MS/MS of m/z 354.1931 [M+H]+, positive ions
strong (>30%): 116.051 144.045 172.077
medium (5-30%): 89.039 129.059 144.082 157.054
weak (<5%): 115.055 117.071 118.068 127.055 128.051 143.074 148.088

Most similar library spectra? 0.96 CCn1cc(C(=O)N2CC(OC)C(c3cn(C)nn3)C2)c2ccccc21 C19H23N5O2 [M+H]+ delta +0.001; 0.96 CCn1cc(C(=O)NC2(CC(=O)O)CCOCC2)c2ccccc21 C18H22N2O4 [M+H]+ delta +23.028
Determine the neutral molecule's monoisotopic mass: 353.1852
Which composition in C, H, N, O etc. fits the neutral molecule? C19H23N5O2
Fragment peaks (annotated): 172.077 C11H10NO+; 144.082 C10H10N+; 144.045 C9H6NO+; 129.059 C9H7N+; 116.051 C8H6N+
What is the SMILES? c1ccc2c(c1)c(C(=O)NCC1CC(c3nnc[nH]3)CC1O)cn2CC
Assigned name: 1-ethyl-N-{[(1S,2S,4R)-2-hydroxy-4-(4H-1,2,4-triazol-3-yl)cyclopentyl]methyl}-1H-indole-3-carboxamide
Instrument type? Bruker timsTOF Pro 2
CE: 60 eV
CCS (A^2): 191.6
